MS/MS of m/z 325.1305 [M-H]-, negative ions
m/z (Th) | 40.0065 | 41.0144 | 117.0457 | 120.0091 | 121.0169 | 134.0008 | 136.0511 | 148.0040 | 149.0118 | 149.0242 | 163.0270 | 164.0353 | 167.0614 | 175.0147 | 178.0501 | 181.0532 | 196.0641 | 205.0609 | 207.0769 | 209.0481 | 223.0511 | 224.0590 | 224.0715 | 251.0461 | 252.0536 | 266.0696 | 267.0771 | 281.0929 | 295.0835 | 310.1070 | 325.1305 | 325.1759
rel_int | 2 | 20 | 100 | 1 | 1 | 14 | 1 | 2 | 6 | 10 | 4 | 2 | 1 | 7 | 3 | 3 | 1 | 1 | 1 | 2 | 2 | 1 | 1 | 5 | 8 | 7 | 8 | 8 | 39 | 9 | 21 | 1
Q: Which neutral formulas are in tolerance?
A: C17H18N4O3 (-0.3 ppm), C16H26Cl2F2 (-0.6 ppm), C17H26O2S2 (+1.1 ppm), C11H24Cl2N6O (-3.3 ppm); 23 CHNOPSFCl formulas within 5 ppm
Q: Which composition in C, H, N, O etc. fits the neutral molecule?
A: C17H18N4O3
Q: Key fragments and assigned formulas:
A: 310.1070 C16H14N4O3-; 295.0835 C15H11N4O3-; 281.0929 C16H13N2O3-; 149.0242 C8H5O3-
Q: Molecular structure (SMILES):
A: Nc1c(-c2cc(OC)c(OC)c(OC)c2)nnn1-c1ccccc1
Q: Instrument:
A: Orbitrap ID-X, MSn scans merged into one pseudo-MS2
Q: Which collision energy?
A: NCE 20/30/40/60 merged
